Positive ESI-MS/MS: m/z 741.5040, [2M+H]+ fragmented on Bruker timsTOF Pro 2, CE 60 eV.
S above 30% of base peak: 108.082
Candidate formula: C20H30N6O. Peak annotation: 108.082 C7H10N+. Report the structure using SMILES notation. CCn1ccc(CNC2CCN(c3nc(C(=O)N(C)C)nc(C)c3C)C2)c1.
